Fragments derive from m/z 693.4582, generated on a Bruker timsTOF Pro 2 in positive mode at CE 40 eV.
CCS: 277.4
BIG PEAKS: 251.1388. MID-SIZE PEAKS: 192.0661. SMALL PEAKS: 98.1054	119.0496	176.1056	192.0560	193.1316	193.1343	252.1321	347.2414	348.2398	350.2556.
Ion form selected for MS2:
[2M+H]+
Candidate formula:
C20H30N2O3
Report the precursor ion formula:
C40H61N4O6+
Can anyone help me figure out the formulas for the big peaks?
251.1388 C13H19N2O3+; 192.0661 C10H10NO3+
Suggested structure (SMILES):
CC(C)NC(=O)c1cccc(CNC(=O)COC2CCCCC2C)c1
